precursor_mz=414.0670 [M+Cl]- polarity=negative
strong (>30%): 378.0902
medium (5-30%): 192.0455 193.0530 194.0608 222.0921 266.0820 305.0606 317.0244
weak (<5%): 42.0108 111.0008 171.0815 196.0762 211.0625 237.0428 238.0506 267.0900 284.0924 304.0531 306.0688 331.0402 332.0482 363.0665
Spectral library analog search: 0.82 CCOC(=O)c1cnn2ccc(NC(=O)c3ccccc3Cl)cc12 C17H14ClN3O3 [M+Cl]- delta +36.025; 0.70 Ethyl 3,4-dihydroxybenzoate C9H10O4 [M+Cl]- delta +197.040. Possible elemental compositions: C22H18ClNO3 (+0.2 ppm), C18H19FNO5P (-2.3 ppm), C10H12F3N9O4 (+3.1 ppm), C16H13N9OS (+3.2 ppm); 71 CHNOPSFCl formulas within 5 ppm. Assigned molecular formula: C22H18ClNO3. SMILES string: CCOC(=O)C1=C(C)NC2=C(C(=O)c3ccccc32)C1c1cccc(Cl)c1. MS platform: Orbitrap ID-X, MSn scans merged into one pseudo-MS2. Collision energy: NCE 15/20/40/60 merged.
